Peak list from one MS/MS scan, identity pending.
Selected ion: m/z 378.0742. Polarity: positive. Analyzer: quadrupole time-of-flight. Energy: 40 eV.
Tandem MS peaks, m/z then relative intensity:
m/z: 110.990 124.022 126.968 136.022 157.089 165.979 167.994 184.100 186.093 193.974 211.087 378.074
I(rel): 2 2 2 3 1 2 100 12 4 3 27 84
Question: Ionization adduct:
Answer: [M+H]+
Question: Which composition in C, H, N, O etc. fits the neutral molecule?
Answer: C20H15N3OS2
Question: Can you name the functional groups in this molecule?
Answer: amide; benzene ring; pyridine; thiophene; thiazole
Question: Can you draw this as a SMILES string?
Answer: Cc1ccc(-c2cccnc2)cc1NC(=O)c1cnc(-c2ccsc2)s1
Question: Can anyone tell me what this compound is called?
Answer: N-[2-methyl-5-(pyridin-3-yl)phenyl]-2-(thiophen-3-yl)-1,3-thiazole-5-carboxamide
